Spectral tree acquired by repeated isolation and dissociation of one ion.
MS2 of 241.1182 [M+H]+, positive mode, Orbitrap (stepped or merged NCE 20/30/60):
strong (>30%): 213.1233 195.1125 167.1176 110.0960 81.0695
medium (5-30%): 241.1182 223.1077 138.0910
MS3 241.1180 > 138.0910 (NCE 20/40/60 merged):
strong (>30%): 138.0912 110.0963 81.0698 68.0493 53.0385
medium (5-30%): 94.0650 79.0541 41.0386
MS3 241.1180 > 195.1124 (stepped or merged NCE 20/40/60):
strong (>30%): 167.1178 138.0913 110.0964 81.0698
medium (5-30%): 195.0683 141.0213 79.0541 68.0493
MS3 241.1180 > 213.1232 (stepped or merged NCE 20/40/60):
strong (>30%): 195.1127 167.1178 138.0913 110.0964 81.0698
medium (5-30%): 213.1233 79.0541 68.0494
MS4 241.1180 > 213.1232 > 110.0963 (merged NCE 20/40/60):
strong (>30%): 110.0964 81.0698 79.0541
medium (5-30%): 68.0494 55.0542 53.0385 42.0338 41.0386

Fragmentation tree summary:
C11H17N2O4+ -(C3H5NO3)-> C8H12NO+
C11H17N2O4+ -(CH2O2)-> C10H15N2O2+
C11H17N2O4+ -(CO)-> C10H17N2O3+ -(C3H5NO3)-> C7H12N+
What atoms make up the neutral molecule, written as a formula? C11H16N2O4
Structure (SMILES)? CN1C(=O)N(CC(=O)O)C(=O)C12CCCCC2
